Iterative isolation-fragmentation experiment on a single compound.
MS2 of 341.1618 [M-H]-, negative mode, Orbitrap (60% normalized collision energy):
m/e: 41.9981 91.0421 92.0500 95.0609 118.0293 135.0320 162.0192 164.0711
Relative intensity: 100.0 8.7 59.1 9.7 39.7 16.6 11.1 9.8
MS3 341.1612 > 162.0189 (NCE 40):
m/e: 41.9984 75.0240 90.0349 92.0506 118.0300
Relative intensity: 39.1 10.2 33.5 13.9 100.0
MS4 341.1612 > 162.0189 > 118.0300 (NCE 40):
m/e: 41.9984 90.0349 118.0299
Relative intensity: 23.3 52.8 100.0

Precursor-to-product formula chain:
C18H21N4O3- -(C10H17N3)-> C8H4NO3- -(CO2)-> C7H4NO-
1. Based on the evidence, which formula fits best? C18H22N4O3
2. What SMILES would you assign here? CCOC(=O)c1ccc(NC(=O)N2CCC(c3cnn(C)c3)C2)cc1
